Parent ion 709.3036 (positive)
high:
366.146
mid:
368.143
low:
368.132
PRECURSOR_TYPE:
[2M+Na]+
Composition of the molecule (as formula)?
C15H25N3O4S
Instrument:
Bruker timsTOF Pro 2
Which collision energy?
20 eV
CCS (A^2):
259.4
